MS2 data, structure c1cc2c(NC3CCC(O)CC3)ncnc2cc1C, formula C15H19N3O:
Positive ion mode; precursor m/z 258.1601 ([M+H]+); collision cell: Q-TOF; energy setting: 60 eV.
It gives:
peak	m/z	Abund
1	77.039	4
2	79.055	8
3	81.071	5
4	89.039	53
5	91.055	2
6	106.065	2
7	116.050	70
8	118.053	13
9	133.077	9
10	143.061	100
11	160.088	18
